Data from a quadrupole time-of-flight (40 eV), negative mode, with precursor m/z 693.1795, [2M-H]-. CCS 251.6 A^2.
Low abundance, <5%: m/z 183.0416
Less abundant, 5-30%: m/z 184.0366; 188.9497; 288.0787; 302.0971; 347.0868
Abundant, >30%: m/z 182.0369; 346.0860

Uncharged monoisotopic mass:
347.0924
Formula:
C18H18ClNO4
Report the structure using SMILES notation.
Cc1ccc(C(=O)N(C)Cc2ccc(OCC(=O)O)cc2)cc1Cl
